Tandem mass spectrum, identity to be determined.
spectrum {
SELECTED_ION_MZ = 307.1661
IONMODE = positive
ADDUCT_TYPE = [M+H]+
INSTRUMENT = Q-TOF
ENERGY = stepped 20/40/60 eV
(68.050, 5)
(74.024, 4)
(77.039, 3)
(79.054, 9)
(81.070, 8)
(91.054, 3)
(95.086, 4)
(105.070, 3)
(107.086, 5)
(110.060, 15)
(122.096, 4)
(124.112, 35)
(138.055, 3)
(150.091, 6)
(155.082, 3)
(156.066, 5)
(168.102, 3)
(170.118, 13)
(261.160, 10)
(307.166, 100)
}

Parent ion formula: C16H23N2O4+
Main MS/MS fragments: 170.118 C9H16NO2+, 124.112 C8H14N+, 110.060 C6H8NO+
Peak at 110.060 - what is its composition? C6H8NO+
The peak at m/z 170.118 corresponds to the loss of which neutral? C7H7NO2
Identify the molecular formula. C16H22N2O4
How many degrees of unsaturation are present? 7
Structure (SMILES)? Cc1noc(C)c1CC(=O)N1C(C(=O)O)CC2CCCCC21
